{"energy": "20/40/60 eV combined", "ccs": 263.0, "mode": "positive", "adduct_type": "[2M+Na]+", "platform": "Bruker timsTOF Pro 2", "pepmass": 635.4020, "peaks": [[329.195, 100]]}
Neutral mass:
306.2056
Write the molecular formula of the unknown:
C16H26N4O2
